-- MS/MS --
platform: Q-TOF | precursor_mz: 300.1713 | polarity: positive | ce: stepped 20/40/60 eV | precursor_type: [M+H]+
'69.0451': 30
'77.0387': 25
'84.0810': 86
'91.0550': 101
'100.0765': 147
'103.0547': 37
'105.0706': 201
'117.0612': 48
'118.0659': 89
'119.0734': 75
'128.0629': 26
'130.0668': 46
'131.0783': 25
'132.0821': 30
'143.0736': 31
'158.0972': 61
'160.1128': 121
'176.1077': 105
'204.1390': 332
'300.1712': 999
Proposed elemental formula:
C17H21N3O2
Which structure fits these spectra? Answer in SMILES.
CC1CN(C(=O)C(C)n2ccnc2)CC(c2ccccc2)O1
